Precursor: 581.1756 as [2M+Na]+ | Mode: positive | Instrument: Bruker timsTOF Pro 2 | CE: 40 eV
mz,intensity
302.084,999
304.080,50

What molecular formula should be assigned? C14H17NO3S.
